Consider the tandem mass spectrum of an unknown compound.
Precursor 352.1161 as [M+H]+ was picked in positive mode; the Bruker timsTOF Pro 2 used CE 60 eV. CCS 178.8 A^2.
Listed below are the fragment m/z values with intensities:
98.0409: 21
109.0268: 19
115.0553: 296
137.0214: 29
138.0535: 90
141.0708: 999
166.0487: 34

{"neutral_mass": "351.1082", "formula": "C18H16F3NO3", "rdbe": "10", "groups": "carboxylic acid; amide; benzene ring; pyrrolidine; trifluoromethyl", "name": "(3S,4S)-1-[2-(naphthalen-2-yl)acetyl]-4-(trifluoromethyl)pyrrolidine-3-carboxylic acid", "smiles": "O=C(O)C1CN(C(=O)Cc2ccc3ccccc3c2)CC1C(F)(F)F"}
